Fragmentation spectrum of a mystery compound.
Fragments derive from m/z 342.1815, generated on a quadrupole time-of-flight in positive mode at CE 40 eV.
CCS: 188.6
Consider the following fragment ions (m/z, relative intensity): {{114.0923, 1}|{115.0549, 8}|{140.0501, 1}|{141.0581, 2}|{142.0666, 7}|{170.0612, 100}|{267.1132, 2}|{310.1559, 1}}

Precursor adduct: [M+H]+
Formula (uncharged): C19H23N3O3
Molecular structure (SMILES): CNC(=O)C1(COC)CCCN1C(=O)c1ccc(C2(C#N)CC2)cc1
